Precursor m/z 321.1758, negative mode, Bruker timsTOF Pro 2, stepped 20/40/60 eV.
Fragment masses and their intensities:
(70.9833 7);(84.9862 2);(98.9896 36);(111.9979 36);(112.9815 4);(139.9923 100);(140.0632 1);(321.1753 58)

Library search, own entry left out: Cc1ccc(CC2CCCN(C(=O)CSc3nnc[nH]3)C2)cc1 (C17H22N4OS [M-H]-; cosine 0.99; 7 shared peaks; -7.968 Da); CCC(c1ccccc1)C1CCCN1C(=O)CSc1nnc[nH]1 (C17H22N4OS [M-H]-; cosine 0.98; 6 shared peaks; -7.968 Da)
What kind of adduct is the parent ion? [M-H]-
What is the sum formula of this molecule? C16H26N4OS
Structural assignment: O=C(CSc1nnc[nH]1)N(C1CCCCC1)C1CCCCC1
